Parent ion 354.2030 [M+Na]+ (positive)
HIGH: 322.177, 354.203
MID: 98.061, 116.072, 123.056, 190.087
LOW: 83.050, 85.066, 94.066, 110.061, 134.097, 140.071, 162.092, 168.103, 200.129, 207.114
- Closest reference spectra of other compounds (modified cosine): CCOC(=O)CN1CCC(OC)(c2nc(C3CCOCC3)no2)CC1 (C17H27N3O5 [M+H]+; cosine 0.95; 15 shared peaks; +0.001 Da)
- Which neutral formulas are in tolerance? C20H29NO3 (-2.9 ppm), C18H28F3NO (+4.5 ppm), C21H27F2N (+7.9 ppm); 15 CHNOPSFCl formulas within 10 ppm
- State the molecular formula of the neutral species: C20H29NO3
- Putative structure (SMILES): C1CC(OCCC(=O)N2CCc3ccccc3C2CCC)CCO1
- Which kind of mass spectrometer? Bruker timsTOF Pro 2
- CE: 20/40/60 eV combined
- CCS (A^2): 193.9
